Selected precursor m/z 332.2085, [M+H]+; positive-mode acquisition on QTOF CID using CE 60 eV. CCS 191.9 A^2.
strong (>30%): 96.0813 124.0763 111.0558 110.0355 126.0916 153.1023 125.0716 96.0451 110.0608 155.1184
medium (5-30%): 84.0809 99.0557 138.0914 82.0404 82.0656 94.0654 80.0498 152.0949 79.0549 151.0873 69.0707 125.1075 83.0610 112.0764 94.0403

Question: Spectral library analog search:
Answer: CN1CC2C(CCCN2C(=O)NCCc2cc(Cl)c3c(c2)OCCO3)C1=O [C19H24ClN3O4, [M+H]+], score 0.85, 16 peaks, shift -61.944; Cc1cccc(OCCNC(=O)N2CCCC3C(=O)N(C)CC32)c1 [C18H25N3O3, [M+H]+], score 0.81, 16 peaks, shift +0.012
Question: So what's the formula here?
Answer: C17H25N5O2
Question: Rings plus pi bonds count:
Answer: 8
Question: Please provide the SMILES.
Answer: CC(C1CC1)n1cc(NC(=O)N2CCCC3C(=O)N(C)CC32)cn1
